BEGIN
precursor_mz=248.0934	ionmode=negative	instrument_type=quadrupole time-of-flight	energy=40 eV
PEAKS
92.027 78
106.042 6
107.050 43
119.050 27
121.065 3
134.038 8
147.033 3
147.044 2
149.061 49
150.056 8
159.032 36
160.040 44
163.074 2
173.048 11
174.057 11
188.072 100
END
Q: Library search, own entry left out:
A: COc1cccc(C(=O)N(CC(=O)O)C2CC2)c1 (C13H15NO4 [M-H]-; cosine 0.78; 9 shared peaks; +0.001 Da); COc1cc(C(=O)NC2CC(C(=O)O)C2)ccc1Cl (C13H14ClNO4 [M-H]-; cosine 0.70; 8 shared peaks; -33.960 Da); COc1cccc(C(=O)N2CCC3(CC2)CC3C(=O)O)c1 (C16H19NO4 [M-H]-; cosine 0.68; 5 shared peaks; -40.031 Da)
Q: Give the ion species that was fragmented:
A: [M-H]-
Q: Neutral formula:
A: C13H15NO4
Q: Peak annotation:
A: 188.072 C11H10NO2-, 160.040 C9H6NO2-, 159.032 C9H5NO2-, 107.050 C7H7O-, 92.027 C6H4O-
Q: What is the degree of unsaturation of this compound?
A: 7
Q: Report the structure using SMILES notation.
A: C(=O)(O)CC1(NC(=O)c2cccc(OC)c2)CC1
Q: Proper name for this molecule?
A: 2-[1-(3-methoxybenzamido)cyclopropyl]acetic acid
